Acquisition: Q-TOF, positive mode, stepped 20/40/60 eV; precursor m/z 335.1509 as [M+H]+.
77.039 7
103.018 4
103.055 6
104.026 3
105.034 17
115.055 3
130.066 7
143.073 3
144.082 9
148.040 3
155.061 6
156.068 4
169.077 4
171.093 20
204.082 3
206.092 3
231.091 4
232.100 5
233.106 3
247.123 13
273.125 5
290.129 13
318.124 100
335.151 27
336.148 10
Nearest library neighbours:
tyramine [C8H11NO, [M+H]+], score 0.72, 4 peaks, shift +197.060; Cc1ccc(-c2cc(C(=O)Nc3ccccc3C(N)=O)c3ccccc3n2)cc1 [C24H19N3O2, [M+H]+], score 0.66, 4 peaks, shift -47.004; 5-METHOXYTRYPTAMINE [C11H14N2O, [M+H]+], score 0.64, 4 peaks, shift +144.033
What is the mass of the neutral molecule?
334.1430
Molecular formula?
C19H18N4O2
Structure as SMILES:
Cn1cc(-c2cccc(CNC(=O)c3ccc(C(N)=O)cc3)c2)cn1
